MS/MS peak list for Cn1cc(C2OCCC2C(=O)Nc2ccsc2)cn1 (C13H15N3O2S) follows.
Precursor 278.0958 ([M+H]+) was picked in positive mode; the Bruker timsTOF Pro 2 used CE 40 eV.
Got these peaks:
mz,intensity
94.065,190
95.062,421
98.006,999
100.022,273
108.081,112
123.092,153
126.002,521
133.077,118
135.092,292
153.103,266
160.022,91
192.060,181
